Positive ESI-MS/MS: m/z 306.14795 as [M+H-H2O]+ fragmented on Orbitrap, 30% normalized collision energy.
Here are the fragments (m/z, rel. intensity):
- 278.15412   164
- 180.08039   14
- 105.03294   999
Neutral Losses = CO (carbon monoxide) to 278.15412
Formula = C20H21NO3
Rdbe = 11
Groups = ester, amide, benzene ring
Smiles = O=C(OC1(C(=O)Nc2ccccc2)CCCCC1)c1ccccc1
Name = 1-(anilinocarbonyl)cyclohexyl benzoate
